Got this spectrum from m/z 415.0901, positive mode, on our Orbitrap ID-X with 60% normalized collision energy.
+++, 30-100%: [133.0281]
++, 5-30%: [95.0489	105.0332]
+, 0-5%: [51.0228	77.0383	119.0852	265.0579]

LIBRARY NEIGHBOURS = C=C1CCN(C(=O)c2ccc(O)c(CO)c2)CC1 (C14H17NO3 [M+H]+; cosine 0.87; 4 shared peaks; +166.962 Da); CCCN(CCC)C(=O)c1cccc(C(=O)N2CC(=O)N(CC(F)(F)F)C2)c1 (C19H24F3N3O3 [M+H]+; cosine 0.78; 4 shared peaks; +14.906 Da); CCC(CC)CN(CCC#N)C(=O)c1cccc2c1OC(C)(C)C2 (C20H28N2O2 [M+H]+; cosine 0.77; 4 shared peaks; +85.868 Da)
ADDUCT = [M+H]+
FORMULA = C21H13F3N2O4
DIAGNOSTIC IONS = 105.0332 = benzoyl, 77.0383 = phenyl
CLASS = Benzofurans / Benzofuranones
SMILES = O=C1OC(OC(=O)c2cccnc2Nc2cccc(C(F)(F)F)c2)c2ccccc21
NAME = Talniflumate
